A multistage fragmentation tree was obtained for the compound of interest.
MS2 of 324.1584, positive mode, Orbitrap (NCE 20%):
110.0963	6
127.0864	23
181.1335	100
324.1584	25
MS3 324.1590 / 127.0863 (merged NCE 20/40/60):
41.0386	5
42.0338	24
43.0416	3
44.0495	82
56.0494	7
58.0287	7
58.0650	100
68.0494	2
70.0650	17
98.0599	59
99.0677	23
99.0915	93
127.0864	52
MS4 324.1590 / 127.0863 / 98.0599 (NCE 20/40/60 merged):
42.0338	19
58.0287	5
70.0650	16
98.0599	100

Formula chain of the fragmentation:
C15H23ClN5O+, minus C9H12ClN3 gives C6H11N2O+, minus CH3N gives C5H8NO+
{"adduct": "[M+H]+", "formula": "C15H22ClN5O", "smiles": "c1(Cl)cnc(N(C)C2CCN(C3CCN(C)C3=O)CC2)nc1"}
